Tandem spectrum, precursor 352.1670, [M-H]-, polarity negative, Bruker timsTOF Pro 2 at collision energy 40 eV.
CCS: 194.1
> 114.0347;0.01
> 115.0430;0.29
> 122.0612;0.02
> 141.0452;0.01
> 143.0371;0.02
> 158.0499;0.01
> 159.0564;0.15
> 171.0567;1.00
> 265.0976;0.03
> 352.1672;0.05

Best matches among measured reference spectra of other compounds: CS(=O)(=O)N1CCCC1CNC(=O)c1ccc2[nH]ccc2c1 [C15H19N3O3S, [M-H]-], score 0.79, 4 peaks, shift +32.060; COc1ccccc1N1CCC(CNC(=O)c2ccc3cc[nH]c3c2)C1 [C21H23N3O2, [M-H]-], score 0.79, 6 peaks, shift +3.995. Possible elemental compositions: C12H25ClFN7O2 (+0.1 ppm), C20H23N3O3 (+0.9 ppm), C18H20FN7 (-6.1 ppm), C10H24ClF4N7 (+7.1 ppm), C17H24F5NO (-10.0 ppm); 47 CHNOPSFCl formulas within 10 ppm. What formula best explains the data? C20H23N3O3. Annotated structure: Cc1ccc(C(CNC(=O)c2ccc3cc[nH]c3c2)N2CCOCC2)o1.
